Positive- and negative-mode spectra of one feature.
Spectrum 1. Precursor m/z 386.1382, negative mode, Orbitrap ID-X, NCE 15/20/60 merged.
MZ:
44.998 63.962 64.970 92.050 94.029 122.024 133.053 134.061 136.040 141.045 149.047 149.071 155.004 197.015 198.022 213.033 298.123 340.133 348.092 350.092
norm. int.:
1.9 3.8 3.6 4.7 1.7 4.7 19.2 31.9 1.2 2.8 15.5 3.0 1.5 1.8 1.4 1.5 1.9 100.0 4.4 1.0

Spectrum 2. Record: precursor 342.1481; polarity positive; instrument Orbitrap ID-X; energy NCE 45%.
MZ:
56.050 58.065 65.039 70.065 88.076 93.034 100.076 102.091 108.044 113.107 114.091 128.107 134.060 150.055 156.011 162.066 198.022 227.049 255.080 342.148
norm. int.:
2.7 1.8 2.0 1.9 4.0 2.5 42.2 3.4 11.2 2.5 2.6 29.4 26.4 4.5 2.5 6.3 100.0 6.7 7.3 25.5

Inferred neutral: 341.1400 from 386.1382 as [M+HCOO]-, 341.1408 from 342.1481 as [M+H]+
Formula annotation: C15H23N3O4S
For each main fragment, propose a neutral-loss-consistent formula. from the [M+H]+ precursor, 255.080 C11H15N2O3S+, 198.022 C8H8NO3S+, 134.060 C8H8NO+, 128.107 C7H14NO+, 100.076 C5H10NO+
Output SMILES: C(C)(=O)Nc1ccc(S(=O)(=O)NCCCN2CCOCC2)cc1
